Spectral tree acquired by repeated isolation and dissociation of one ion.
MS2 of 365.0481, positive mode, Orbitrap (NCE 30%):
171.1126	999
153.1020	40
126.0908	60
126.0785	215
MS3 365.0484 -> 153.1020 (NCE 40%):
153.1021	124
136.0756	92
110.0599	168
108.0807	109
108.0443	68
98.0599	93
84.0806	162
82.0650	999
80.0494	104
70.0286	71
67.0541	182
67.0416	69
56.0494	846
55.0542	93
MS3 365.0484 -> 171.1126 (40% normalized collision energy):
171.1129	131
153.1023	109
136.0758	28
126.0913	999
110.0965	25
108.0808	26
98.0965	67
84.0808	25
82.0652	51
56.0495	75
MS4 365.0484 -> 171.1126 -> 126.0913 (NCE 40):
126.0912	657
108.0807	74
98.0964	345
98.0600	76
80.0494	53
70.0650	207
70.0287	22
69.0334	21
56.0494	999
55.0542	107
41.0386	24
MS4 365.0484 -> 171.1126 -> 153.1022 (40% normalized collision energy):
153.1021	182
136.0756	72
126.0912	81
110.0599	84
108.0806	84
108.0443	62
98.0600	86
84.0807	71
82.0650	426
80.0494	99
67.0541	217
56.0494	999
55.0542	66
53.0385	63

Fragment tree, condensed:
C14H19Cl2N2O3S+ -(C6H6Cl2O2S)-> C8H13N2O+
C14H19Cl2N2O3S+ -(C6H4Cl2OS)-> C8H15N2O2+ -(CH3NO)-> C7H12NO+
C14H19Cl2N2O3S+ -(C6H4Cl2OS)-> C8H15N2O2+ -(H2O)-> C8H13N2O+
{"adduct": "[M+H]+", "formula": "C14H18Cl2N2O3S", "name": "1-[2-(2,5-dichlorobenzenesulfinyl)ethyl]-3-hydroxypiperidine-3-carboxamide", "smiles": "NC(=O)C1(O)CCCN(CC[S+]([O-])c2cc(Cl)ccc2Cl)C1"}
